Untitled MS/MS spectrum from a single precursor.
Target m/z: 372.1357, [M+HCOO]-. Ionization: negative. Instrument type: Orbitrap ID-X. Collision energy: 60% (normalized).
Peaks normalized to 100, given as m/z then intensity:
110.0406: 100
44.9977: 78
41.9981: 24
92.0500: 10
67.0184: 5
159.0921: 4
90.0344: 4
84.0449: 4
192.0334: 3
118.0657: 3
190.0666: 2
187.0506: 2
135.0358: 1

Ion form [M+HCOO]-; neutral M computed as 372.1357 - 44.9982 = 327.1375.
Elemental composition C18H18FN3O2 (-2.5 ppm, RDBE 11), picked from 22 formulas within 5 ppm.
Here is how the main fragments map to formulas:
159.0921 C10H11N2-, loss of C9H8FNO4
110.0406 C6H5FN-, loss of C13H14N2O4
92.0500 C6H6N-, loss of C13H13FN2O4
67.0184 C4H3O-, loss of C15H16FN3O3
41.9981 CNO-, loss of C18H19FN2O3; cyanate
The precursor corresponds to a C18H18FN3O2 species with structure O=C(Nc1cccc(F)c1)NC1CCCN(c2ccccc2)C1=O.
